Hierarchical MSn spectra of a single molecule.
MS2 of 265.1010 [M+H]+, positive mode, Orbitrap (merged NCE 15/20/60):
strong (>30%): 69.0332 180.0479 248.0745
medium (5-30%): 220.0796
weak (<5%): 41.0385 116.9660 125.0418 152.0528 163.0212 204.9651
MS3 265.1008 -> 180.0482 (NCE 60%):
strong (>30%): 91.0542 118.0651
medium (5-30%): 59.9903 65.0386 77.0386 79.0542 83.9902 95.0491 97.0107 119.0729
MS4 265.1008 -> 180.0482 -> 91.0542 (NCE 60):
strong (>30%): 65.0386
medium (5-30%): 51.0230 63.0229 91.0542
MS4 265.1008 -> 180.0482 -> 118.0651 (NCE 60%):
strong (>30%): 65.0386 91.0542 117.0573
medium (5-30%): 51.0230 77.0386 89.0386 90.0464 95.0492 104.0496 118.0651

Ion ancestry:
C13H17N2O2S+ -(C4H7NO)-> C9H10NOS+ -(CH2OS)-> C8H8N+
{"formula": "C13H16N2O2S", "class": "Thiophenes / Thiophene carboxylic acids and derivatives", "smiles": "NC(=O)c1c(NC(=O)C2CC2)sc2c1CCCC2"}
